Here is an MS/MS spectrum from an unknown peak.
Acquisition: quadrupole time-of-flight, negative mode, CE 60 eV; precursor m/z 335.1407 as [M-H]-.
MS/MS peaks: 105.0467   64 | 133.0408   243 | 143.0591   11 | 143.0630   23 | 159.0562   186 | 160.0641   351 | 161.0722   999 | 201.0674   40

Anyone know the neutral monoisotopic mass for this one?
336.1474
Any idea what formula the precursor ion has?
C20H19N2O3-
Which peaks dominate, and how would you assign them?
161.0722 C9H9N2O-; 160.0641 C9H8N2O-; 159.0562 C9H7N2O-; 133.0408 C7H5N2O-; 105.0467 C6H5N2-
The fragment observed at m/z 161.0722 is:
C9H9N2O-
Which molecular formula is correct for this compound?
C20H20N2O3
Substructures:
amide; lactam; benzene ring
Output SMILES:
O=C(CC1OCCc2ccccc21)Nc1ccc2c(c1)CCC(=O)N2
State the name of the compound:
2-(3,4-dihydro-1H-2-benzopyran-1-yl)-N-(2-oxo-1,2,3,4-tetrahydroquinolin-6-yl)acetamide
